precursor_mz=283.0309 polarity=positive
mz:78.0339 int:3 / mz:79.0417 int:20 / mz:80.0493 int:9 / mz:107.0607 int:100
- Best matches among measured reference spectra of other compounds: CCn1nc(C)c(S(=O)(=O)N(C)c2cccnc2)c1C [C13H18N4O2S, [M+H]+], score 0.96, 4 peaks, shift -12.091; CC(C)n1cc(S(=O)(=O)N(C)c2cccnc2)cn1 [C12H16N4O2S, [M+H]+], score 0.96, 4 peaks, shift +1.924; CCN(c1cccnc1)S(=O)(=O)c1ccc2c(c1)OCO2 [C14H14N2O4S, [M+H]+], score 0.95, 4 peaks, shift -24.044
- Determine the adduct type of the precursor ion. [M+H]+
- What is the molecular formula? C12H11ClN2O2S
- Which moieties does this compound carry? sulfonamide; benzene ring; pyridine; aryl chloride
- Compound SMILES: CN(c1cccnc1)S(=O)(=O)c1ccccc1Cl
- Which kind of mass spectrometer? Bruker timsTOF Pro 2
- CE: 60 eV
- Collision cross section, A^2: 155.8
